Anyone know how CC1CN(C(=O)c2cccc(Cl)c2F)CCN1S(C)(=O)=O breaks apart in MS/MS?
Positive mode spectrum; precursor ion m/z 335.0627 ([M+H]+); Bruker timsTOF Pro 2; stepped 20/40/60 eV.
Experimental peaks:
mz,intensity
108.9844,53
128.9906,245
156.9865,999
335.0635,243
